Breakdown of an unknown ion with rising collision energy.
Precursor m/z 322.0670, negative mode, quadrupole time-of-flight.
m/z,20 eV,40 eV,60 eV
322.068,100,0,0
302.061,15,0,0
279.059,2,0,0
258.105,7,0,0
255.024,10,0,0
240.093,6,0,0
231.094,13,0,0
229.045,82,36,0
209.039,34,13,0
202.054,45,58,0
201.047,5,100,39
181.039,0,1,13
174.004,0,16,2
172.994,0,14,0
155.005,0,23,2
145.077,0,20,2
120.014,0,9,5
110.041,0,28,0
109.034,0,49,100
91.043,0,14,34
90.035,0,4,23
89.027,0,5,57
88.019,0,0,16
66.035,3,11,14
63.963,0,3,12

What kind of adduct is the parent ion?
[M-H]-
Identify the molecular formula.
C14H14FN3O3S
Annotated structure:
O=C(Nc1ccc(F)c(S(=O)(=O)NC2CC2)c1)c1ccc[nH]1
